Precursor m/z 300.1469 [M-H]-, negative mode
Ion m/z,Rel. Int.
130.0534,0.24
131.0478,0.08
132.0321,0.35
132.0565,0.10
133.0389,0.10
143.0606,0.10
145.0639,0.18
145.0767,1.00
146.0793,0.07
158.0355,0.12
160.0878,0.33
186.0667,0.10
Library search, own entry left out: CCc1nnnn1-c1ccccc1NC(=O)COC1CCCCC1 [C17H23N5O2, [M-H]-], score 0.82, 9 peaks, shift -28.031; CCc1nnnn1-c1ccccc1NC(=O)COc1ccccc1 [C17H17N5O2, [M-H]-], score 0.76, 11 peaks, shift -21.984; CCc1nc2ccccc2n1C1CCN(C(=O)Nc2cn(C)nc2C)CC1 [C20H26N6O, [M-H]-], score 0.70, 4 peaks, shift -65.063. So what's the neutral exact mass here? 301.1539. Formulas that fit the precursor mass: C15H19N5O2 (+1.0 ppm), C8H24FN7S2 (+7.7 ppm), C13H18F3N5 (+9.1 ppm); 23 CHNOPSFCl formulas within 10 ppm. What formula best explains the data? C15H19N5O2. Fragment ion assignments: 145.0639 C10H9O-. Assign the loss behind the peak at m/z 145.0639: C5H9N5O. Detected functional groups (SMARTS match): amide; benzene ring. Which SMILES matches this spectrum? CCc1nnnn1-c1ccccc1NC(=O)C1CCCOC1. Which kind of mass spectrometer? Bruker timsTOF Pro 2. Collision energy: 40 eV. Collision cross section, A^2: 181.1.
